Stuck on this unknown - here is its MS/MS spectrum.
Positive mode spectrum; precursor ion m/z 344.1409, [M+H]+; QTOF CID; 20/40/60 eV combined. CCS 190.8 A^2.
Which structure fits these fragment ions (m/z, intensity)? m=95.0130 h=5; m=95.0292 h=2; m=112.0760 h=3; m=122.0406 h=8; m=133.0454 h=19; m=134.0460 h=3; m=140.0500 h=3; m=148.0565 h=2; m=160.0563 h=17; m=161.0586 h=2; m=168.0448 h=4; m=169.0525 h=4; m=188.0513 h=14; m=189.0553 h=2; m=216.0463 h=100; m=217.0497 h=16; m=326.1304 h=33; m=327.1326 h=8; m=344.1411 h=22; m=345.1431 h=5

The [M+H]+ assignment implies a neutral mass of 344.1409 - 1.0073 = 343.1336 Da.
10 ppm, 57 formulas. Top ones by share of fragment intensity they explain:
C11H18FN9OS -0.8 ppm, 91%
C9H20F2N7O3P +0.9 ppm, 88%
C18H18FN3O3 +1.2 ppm, 93%
The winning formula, C18H18FN3O3, shows a +1.2 ppm deviation and RDBE 11.
Product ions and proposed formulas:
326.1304 C18H17FN3O2+, loss of water (H2O)
216.0463 C12H7FNO2+, loss of C6H12N2O
188.0513 C11H7FNO+, loss of C7H12N2O2
169.0525 C11H7NO+, loss of C7H12FN2O2
168.0448 C11H6NO+, loss of C7H13FN2O2
160.0563 C10H7FN+, loss of C8H12N2O3
Structural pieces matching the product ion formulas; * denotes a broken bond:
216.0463 *C(=O)c1ccc(Oc2ccccc2F)nc1
188.0513 *c1ccc(Oc2ccccc2F)nc1
169.0525 *c1ccc(Oc2ccccc2*)nc1
168.0448 *c1ccc(Oc2ccccc2*)nc1
The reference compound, O=C1CCCC(CNC(=O)c2ccc(Oc3ccccc3F)nc2)N1, has the formula C18H18FN3O3.
